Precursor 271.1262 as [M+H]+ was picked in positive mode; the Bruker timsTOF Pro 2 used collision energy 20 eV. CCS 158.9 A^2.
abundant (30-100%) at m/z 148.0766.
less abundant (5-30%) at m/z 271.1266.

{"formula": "C13H16F2N2O2", "smiles": "CC(F)(F)CNC(=O)C1NCCOc2ccccc21"}
